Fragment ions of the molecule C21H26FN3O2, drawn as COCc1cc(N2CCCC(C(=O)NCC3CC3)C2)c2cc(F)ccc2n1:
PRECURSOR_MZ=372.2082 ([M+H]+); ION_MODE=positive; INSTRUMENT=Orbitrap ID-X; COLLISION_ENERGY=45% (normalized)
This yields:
strong (>30%): 243.1293
medium (5-30%): 215.0982 269.1086 271.1242 241.1137 372.2078 55.0542 213.0824
